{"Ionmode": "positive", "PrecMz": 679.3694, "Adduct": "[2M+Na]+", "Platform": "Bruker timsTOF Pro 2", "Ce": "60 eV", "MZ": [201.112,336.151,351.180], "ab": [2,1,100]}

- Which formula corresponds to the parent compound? C18H24N4O2
